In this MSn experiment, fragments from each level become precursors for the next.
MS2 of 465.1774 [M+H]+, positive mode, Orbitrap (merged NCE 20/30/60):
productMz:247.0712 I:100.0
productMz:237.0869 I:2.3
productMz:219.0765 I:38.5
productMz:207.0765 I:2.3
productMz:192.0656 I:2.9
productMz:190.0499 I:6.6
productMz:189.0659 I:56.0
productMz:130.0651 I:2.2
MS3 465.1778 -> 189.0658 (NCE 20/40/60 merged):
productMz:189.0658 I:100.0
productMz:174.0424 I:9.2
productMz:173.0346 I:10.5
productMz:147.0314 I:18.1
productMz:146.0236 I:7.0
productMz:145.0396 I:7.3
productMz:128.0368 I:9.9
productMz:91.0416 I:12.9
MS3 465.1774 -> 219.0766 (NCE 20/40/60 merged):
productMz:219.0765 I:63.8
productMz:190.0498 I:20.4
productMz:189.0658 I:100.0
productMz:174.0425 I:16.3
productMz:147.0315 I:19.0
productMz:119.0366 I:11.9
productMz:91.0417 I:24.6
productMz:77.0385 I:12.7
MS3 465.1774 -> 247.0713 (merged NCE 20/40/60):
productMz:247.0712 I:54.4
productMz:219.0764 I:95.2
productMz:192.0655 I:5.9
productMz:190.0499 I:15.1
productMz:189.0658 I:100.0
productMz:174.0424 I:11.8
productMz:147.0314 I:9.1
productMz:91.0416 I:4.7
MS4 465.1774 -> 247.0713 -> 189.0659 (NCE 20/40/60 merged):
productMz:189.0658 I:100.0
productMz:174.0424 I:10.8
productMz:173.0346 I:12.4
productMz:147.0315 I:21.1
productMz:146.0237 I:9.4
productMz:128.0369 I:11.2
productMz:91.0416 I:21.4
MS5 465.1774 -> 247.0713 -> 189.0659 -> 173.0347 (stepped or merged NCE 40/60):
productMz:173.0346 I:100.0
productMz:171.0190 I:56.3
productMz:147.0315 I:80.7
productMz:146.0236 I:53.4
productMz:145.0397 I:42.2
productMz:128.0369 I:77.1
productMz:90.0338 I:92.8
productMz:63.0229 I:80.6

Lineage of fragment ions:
C24H25N4O6+ -(C14H16N2O4)-> C10H9N2O2+
C24H25N4O6+ -(C13H14N2O3)-> C11H11N2O3+
C24H25N4O6+ -(C12H14N2O2)-> C12H11N2O4+ -(C2H2O2)-> C10H9N2O2+ -(CH4)-> C9H5N2O2+
{"formula": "C24H24N4O6", "class": "Carboxylic acids and derivatives", "smiles": "COC(=O)C(Cc1c[nH]c2ccccc12)NC(=O)Cn1cnc2cc(OC)c(OC)cc2c1=O"}
